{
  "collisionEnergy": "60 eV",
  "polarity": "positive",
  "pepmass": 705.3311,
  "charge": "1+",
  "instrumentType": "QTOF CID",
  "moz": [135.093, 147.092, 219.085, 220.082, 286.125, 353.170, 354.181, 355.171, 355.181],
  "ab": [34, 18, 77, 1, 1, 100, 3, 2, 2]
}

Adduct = [2M+H]+
Formula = C16H19F3N6
Rdbe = 9
Groups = imidazole, pyrimidine, trifluoromethyl
Smiles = CN(C)c1cc(C(F)(F)F)nc(N2CCc3c(ncn3C3CC3)C2)n1
